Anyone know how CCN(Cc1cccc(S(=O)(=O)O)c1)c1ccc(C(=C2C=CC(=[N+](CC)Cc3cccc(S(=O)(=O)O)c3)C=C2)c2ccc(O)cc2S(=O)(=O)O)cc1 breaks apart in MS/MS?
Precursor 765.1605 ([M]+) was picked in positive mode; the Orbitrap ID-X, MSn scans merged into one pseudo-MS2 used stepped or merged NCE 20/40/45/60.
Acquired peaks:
+++, above 30% of base peak:
171.011, 288.033, 300.139, 306.080
++, 5-30%:
89.039, 95.049, 120.044, 136.076, 208.076, 224.071, 252.102, 327.150
